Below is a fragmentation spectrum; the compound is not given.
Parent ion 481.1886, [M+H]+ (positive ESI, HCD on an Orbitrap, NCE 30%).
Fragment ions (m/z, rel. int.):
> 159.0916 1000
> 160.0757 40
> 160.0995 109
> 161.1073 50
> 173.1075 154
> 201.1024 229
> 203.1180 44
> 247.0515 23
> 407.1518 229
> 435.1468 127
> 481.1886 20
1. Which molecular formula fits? C25H25FN4O5
2. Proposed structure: CCOC(=O)c1nn(-c2ccc(F)cc2)c(=O)cc1OCC(=O)N1CCN(c2ccccc2)CC1
